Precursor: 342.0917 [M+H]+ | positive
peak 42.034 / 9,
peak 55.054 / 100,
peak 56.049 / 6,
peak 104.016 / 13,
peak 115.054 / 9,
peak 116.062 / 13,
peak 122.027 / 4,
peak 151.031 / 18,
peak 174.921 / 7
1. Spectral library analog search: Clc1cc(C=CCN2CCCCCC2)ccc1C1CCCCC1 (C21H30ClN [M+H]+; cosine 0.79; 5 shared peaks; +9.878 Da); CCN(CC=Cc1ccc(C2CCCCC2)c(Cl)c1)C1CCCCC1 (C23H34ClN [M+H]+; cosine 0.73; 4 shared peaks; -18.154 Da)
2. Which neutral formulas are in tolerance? C14H16FN3O4S (-0.4 ppm), C25H11NO (+1.1 ppm), C16H20ClNO3S (-2.4 ppm); 42 CHNOPSFCl formulas within 5 ppm
3. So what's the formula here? C16H20ClNO3S
4. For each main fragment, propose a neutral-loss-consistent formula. 151.031 C9H8Cl+; 116.062 C9H8+; 115.054 C9H7+; 104.016 C3H6NOS+; 55.054 C4H7+
5. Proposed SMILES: O=C(C1CCC1)N1CCC(c2ccccc2Cl)S(=O)(=O)CC1
6. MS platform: Orbitrap ID-X
7. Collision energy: 60% (normalized)
